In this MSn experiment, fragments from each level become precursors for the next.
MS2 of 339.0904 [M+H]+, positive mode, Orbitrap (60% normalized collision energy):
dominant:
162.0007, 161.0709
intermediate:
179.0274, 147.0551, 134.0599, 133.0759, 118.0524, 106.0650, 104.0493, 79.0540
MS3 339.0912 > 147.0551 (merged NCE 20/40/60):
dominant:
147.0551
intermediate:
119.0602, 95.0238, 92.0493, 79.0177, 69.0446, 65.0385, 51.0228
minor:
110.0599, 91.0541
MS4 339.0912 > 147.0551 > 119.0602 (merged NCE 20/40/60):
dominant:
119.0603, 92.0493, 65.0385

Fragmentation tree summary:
C17H15N4O2S+ -(C9H8N2OS)-> C8H7N2O+ -(CO)-> C7H7N2+
Question: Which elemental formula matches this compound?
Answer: C17H14N4O2S
Question: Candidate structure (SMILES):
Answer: Cn1nccc1-c1ccc(CNC(=O)c2ccc3ncsc3c2)o1
